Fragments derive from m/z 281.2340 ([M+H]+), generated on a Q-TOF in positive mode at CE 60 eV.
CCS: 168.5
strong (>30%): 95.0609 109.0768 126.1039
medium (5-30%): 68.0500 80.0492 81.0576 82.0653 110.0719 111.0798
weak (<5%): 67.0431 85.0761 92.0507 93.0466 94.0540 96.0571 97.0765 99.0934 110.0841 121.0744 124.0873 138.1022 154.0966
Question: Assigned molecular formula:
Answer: C15H28N4O
Question: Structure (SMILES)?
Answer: CCN(CC(=O)Nc1c(C)nn(C)c1C)C(C)C(C)C
